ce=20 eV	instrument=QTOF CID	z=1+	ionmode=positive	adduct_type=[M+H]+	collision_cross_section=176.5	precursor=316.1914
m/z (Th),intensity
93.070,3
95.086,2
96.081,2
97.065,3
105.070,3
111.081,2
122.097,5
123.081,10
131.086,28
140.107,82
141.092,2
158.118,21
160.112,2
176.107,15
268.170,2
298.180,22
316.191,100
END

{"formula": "C19H25NO3", "smiles": "O=C(Cc1ccc2c(c1)CCC2)NC1CC(O)C12CCOCC2"}
